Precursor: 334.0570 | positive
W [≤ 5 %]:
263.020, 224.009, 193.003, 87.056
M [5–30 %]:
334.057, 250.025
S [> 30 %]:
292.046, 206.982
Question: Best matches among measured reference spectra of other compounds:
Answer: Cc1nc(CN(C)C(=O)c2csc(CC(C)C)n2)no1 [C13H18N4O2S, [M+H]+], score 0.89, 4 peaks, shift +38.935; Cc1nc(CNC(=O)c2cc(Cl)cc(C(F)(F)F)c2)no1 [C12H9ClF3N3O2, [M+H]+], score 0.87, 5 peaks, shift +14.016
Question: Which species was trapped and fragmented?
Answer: [M+H]+
Question: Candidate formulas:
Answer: C14H15ClF2NO2P (+0.1 ppm), C13H11ClF3N3O2 (+1.6 ppm), C12H11F3N3O3P (+2.1 ppm), C17H8FN5S (+3.8 ppm), C16H12FNO4S (+7.9 ppm); 83 CHNOPSFCl formulas within 10 ppm
Question: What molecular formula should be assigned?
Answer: C13H11ClF3N3O2
Question: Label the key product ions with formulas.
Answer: 292.046 C11H10ClF3N3O+, 250.025 C10H8ClF3NO+, 206.982 C8H3ClF3O+
Question: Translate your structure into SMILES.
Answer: Cc1nc(CN(C)C(=O)c2cc(Cl)cc(C(F)(F)F)c2)no1
Question: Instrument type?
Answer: Bruker timsTOF Pro 2
Question: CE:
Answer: 20 eV
Question: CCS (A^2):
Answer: 172.7
